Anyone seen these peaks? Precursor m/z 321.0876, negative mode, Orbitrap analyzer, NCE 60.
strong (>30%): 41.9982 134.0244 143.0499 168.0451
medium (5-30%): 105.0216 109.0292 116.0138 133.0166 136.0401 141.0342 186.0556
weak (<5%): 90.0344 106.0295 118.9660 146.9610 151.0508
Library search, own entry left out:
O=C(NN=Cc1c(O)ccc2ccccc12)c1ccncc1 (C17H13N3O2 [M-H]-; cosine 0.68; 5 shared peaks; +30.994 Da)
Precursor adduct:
[M-H]-
Possible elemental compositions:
C16H16F2N2OS (-0.8 ppm), C18H14N2O4 (-1.5 ppm), C11H19F4O4P (-2.6 ppm), C18H20ClFS (-3.0 ppm), C8H16Cl2N10 (+3.8 ppm); 33 CHNOPSFCl formulas within 5 ppm
MolecularFormula:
C18H14N2O4
Any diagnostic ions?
41.9982 = cyanate
Q: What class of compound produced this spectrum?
Naphthalenes / Naphthalenecarboxylic acids and derivatives
Common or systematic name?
Dynasore
Proposed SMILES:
O=C(NN=Cc1ccc(O)c(O)c1)c1cc2ccccc2cc1O
